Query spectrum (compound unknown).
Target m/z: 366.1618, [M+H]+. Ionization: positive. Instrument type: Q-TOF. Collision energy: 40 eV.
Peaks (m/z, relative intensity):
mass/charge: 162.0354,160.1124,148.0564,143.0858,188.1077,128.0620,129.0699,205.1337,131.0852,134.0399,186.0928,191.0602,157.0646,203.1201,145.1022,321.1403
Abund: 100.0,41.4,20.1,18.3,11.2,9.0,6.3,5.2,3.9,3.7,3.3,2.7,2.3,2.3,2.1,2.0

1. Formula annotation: C21H20FN3O2
2. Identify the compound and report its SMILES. C(=O)(c1cc2cc(F)ccc2[nH]1)N1CCC(C(N)=O)(c2ccccc2)CC1
